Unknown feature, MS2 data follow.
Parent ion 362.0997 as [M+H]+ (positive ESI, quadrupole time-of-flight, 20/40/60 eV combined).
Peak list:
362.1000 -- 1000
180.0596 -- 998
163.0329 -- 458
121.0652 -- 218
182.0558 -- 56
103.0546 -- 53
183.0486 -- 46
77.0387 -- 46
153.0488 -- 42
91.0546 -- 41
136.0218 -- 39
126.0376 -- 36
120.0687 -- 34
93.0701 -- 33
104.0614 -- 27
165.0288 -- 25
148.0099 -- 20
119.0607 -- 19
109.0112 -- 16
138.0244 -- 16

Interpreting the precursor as [M+H]+ gives M = 362.0997 - 1.0073, i.e. 361.0924 Da.
Mass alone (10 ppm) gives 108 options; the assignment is C17H19N3O2S2, error +1.5 ppm, RDBE 10.
Taking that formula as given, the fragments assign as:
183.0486 C9H11O2S+, loss of C8H9N3S
180.0596 C8H10N3S+, loss of C9H10O2S
163.0329 C8H7N2S+, loss of C9H13NO2S
103.0546 C8H7+, loss of C9H13N3O2S2
77.0387 C6H5+, loss of C11H15N3O2S2; phenyl
Fragments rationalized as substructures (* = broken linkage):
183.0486 *C(C)c1ccc(S(C)(=O)=O)cc1
180.0596 *Nc1ncnc2sc(C)c(C)c12
163.0329 *c1ncnc2sc(C)c(C)c12
103.0546 *c1ccc(C(*)C)cc1
Taken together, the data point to O=S(C)(=O)c1ccc(C(C)Nc2ncnc3sc(C)c(C)c23)cc1 (C17H19N3O2S2).
